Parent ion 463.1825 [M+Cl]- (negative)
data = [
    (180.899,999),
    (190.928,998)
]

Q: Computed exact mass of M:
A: 428.2136
Q: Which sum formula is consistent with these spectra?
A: C22H26F2N6O
Q: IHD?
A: 12
Q: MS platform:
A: Orbitrap ID-X
Q: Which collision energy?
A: NCE 20
